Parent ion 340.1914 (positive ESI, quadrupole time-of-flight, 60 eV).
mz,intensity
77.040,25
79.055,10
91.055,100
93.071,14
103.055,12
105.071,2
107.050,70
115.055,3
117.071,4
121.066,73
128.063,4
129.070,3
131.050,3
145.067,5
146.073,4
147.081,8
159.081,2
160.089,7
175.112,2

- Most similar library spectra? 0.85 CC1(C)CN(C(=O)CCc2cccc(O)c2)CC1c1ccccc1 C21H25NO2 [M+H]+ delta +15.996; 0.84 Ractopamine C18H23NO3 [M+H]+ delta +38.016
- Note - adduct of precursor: [M+H]+
- Formula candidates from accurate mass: C21H25NO3 (+2.0 ppm), C11H23F2N7O3 (+3.2 ppm), C12H30N5O2PS (-4.9 ppm), C19H22FN5 (-5.3 ppm), C13H30ClN5OS (-5.4 ppm); 32 CHNOPSFCl formulas within 10 ppm
- Empirical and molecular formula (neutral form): C21H25NO3
- Fragment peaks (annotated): 121.066 C8H9O+, 107.050 C7H7O+, 93.071 C7H9+, 91.055 C7H7+, 77.040 C6H5+
- Informative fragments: 91.055 = benzyl/tropylium; 77.040 = phenyl
- Suggested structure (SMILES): c1ccc(O)c(CCC(=O)N2CCCC2Cc2ccccc2OC)c1
